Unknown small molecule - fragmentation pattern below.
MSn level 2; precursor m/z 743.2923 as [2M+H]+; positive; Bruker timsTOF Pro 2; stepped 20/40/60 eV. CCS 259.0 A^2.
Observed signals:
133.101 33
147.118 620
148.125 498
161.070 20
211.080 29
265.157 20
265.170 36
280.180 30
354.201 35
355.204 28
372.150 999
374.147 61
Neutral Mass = 371.1416
Formula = C18H21N5O2S
Groups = aniline nitrogen; sulfonamide; benzene ring
Smiles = Cc1c(C)c(C)c(S(=O)(=O)Nc2cccc(-c3nnn[nH]3)c2)c(C)c1C
